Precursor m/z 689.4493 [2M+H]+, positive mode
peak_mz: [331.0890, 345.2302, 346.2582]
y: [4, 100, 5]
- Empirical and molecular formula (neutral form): C19H28N4O2
- What's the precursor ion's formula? C38H57N8O4+
- Instrument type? Bruker timsTOF Pro 2
- CE: 20 eV
- Collision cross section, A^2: 257.7
